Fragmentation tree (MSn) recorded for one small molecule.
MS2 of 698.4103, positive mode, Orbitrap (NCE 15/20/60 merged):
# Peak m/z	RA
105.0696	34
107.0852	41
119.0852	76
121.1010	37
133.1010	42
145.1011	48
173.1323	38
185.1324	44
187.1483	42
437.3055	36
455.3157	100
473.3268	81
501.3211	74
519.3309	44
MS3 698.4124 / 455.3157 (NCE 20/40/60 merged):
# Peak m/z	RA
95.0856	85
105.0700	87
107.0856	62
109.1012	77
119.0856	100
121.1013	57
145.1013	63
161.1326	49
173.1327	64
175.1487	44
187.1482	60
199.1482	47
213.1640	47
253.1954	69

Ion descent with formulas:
C36H60NO12+, minus C7H17NO8 gives C29H43O4+
Q: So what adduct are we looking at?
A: [M+NH4]+
Q: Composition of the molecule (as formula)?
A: C36H56O12
Q: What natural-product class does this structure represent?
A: Terpenoids / Triterpenoids / Oleanane triterpenoids
Q: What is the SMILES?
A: CC1(C)CCC2(C(=O)OC3OC(CO)C(O)C(O)C3O)CCC3(C)C(=CCC4C5(C)CC(O)C(O)C(C)(C(=O)O)C5CCC43C)C2C1O
